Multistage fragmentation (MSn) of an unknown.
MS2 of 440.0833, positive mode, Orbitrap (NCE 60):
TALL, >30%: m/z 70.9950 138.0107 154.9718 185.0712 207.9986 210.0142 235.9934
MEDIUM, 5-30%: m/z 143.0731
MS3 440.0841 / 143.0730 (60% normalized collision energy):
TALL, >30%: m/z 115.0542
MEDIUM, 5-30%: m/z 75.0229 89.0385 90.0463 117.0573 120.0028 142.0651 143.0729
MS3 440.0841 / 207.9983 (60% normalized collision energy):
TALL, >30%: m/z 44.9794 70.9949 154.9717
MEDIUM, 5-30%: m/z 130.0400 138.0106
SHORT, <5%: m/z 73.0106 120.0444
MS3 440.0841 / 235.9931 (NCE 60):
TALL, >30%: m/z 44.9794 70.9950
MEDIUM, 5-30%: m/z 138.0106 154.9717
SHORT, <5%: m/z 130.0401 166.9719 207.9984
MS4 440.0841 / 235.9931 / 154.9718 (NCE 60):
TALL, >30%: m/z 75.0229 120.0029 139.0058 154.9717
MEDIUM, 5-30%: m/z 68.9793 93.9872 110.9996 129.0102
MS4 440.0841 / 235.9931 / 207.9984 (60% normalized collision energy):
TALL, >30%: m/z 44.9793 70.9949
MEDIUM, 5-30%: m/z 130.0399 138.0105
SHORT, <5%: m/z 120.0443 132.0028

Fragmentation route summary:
C22H19ClN3O3S+, minus C12H10ClN2O3S gives C10H9N+
C22H19ClN3O3S+, minus C12H12N2O3 gives C10H7ClNS+
C22H19ClN3O3S+, minus C11H12N2O2 gives C11H7ClNOS+, minus CO gives C10H7ClNS+
1. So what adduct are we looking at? [M+H]+
2. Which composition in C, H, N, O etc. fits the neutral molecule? C22H18ClN3O3S
3. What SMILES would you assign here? Cc1nc(-c2ccccc2Cl)sc1C(=O)NC(Cc1c[nH]c2ccccc12)C(=O)O
